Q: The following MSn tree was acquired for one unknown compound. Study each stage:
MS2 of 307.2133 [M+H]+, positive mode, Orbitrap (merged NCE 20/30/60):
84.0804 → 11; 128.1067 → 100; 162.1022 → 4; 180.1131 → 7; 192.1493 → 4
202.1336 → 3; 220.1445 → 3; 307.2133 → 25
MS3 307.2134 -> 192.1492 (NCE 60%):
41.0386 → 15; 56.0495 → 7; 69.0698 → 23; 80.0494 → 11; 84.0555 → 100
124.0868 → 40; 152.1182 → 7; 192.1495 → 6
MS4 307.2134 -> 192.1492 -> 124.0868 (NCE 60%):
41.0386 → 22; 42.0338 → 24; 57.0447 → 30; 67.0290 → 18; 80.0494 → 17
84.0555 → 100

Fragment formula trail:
C16H27N4O2+ -(C5H9NO2)-> C11H18N3+ -(C5H8)-> C6H10N3+
Top-ranked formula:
C16H26N4O2
2D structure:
CC(C)(C(=O)Nc1cc(C2CCCC2)[nH]n1)N1CCOCC1
